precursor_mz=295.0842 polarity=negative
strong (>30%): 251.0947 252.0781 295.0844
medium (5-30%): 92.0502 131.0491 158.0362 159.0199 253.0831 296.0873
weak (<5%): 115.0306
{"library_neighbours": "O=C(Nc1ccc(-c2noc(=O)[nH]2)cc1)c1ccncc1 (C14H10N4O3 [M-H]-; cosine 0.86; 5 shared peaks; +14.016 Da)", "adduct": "[M-H]-", "formula": "C15H12N4O3", "precursor_ion": "C15H11N4O3-", "smiles": "Cc1ccc(C(=O)Nc2ccc(-c3noc(=O)[nH]3)cc2)cn1", "name": "6-methyl-N-[4-(5-oxo-4,5-dihydro-1,2,4-oxadiazol-3-yl)phenyl]pyridine-3-carboxamide", "instrument": "Bruker timsTOF Pro 2", "collision_energy": "stepped 20/40/60 eV", "ccs": "177.5"}
